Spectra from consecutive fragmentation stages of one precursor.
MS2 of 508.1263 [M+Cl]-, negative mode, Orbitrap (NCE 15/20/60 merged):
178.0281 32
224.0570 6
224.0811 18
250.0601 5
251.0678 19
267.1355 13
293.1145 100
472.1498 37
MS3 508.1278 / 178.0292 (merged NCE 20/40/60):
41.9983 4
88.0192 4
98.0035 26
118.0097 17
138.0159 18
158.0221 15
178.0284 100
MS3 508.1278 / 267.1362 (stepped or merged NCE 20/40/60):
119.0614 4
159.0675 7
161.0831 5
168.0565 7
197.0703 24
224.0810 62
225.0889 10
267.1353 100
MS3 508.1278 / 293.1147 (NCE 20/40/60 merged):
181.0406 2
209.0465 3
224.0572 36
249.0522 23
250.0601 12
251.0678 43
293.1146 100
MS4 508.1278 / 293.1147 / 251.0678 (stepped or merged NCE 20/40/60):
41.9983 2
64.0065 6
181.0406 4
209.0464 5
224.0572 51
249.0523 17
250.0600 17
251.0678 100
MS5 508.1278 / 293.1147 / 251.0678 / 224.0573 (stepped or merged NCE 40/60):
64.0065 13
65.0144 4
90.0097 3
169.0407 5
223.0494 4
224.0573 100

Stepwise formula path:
C22H19ClF4N7O-, minus C8H4ClF4NO gives C14H15N6-
Q: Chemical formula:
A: C22H19F4N7O
Q: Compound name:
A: AD80
Q: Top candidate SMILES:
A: CC(C)n1nc(-c2ccc(NC(=O)Nc3cc(C(F)(F)F)ccc3F)cc2)c2c(N)ncnc21
